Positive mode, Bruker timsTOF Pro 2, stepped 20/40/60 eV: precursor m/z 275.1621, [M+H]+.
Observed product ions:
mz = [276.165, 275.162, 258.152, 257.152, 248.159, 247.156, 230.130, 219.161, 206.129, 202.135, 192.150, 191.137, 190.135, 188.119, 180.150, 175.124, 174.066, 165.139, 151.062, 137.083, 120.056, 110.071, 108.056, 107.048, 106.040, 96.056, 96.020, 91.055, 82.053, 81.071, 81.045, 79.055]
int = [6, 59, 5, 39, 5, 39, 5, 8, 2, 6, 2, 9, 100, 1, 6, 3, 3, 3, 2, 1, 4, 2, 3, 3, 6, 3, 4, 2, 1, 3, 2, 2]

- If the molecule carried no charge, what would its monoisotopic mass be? 274.1542
- Identify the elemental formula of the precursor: C13H19N6O+
- Note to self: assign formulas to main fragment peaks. 257.152 C13H17N6+; 190.135 C11H16N3+; 180.150 C10H18N3+; 120.056 C6H6N3+; 106.040 C5H4N3+
- Assignment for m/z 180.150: C10H18N3+
- What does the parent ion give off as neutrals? H2O (water) to 257.152
- Which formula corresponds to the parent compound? C13H18N6O
- Total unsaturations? 8
- What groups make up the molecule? amide; pyrazole
- Canonical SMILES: [nH]1cc(C(=O)Nc2cc(CC3CCCCC3)n[nH]2)nn1
- Compound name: N-[3-(cyclohexylmethyl)-1H-pyrazol-5-yl]-1H-1,2,3-triazole-4-carboxamide
